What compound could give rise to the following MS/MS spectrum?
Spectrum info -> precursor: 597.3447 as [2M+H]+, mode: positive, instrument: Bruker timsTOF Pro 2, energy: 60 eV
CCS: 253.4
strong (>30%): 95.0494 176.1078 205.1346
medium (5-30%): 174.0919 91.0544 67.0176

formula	C18H22N2O2
smiles	CN1C(=O)CC(CNC(=O)C=C2CCC2)C1c1ccccc1
